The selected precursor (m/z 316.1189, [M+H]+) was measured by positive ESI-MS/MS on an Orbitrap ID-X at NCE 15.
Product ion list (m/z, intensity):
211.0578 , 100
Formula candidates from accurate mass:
C11H23Cl2N3O3 (-0.1 ppm), C18H21NS2 (+0.3 ppm), C15H14FN5O2 (-4.9 ppm); 21 CHNOPSFCl formulas within 5 ppm
Determine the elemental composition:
C18H21NS2
Determine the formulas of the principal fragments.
211.0578 C14H11S+
Structure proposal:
CN(C)CCSC1c2ccccc2CSc2ccccc21
